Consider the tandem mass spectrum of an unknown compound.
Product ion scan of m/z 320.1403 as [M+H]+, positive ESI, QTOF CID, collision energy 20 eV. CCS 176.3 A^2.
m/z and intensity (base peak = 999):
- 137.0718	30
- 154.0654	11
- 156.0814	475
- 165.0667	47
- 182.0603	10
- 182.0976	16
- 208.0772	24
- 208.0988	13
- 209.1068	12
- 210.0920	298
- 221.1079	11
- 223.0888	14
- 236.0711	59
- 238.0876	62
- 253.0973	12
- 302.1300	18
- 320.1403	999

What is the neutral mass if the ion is [M+H]+? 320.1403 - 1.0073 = 319.1330 Da.
Elemental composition C19H17N3O2 (+3.0 ppm, RDBE 13), picked from 44 formulas within 10 ppm.
Product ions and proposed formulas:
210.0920 C14H12NO+, loss of C5H6N2O
165.0667 C8H9N2O2+, loss of C11H9N
156.0814 C11H10N+, loss of C8H8N2O2
137.0718 C7H9N2O+, loss of C12H9NO
Which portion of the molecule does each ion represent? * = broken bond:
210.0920 *C1CC(=O)N(c2cccc3ccccc23)C1
165.0667 *C(=O)CC(*)c1nc(C2CC2)no1
156.0814 *CN(*)c1cccc2ccccc12
Output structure O=C1CC(c2nc(C3CC3)no2)CN1c1cccc2ccccc12, formula C19H17N3O2.
